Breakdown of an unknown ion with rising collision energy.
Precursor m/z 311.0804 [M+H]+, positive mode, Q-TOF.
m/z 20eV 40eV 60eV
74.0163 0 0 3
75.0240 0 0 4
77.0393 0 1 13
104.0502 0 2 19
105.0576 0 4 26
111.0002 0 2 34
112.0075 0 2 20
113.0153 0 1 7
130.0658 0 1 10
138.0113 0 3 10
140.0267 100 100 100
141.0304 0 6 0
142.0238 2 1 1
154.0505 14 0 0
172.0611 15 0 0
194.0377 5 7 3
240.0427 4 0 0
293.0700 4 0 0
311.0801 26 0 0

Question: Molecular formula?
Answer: C14H15ClN2O4
Question: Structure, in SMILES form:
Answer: C(CNC(=O)C1CC(=O)N(c2ccc(Cl)cc2)C1)C(=O)O
